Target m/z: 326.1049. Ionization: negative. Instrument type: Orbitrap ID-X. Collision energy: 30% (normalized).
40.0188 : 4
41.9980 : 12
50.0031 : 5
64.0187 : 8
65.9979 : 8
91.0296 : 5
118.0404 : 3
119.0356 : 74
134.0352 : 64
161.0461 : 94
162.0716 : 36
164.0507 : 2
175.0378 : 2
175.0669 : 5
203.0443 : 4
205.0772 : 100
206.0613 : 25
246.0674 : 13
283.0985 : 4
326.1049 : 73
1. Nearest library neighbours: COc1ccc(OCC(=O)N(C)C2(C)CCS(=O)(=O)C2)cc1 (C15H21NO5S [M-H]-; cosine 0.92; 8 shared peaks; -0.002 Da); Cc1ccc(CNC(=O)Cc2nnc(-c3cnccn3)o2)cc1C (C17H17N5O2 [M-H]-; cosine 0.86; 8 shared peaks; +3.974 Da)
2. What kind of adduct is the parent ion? [M-H]-
3. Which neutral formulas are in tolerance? C11H23ClN3O4P (+2.2 ppm), C16H14FN5O2 (-3.0 ppm), C17H18N3O2P (-4.5 ppm); 24 CHNOPSFCl formulas within 5 ppm
4. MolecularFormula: C16H14FN5O2
5. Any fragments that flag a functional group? 41.9980 = cyanate
6. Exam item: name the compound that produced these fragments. N-[1-(4-FLUOROPHENYL)ETHYL]-2-[5-(PYRAZIN-2-YL)-1,3,4-OXADIAZOL-2-YL]ACETAMIDE
7. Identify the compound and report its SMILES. CC(NC(=O)Cc1nnc(-c2cnccn2)o1)c1ccc(F)cc1
